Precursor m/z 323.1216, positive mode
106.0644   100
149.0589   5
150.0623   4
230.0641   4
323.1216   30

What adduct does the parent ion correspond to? [M+H]+
Anyone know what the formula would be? C14H13F3N6
Predicted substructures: pyridine; trifluoromethyl
What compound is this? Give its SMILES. C(F)(F)(F)c1nnc2ccc(N(C)CCc3ccncc3)nn12
Instrument: Orbitrap ID-X
Which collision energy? 20% (normalized)
